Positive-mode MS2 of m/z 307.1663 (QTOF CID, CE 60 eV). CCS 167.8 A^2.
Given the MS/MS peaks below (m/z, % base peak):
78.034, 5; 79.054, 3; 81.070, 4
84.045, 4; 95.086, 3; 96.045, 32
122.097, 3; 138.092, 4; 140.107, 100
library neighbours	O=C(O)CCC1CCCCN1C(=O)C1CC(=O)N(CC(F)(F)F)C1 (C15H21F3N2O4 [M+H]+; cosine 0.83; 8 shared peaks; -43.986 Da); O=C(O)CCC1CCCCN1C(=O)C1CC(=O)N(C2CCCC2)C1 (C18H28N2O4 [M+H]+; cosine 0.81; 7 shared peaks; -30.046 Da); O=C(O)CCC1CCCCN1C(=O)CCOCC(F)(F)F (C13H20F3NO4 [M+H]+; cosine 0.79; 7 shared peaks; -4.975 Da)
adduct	[M+H]+
formula	C16H22N2O4
fragments	140.107 C8H14NO+, 96.045 C5H6NO+, 84.045 C4H6NO+, 81.070 C6H9+, 78.034 C5H4N+
rdbe	7
smiles	O=C(O)CCC1CCCCN1C(=O)CCn1ccccc1=O
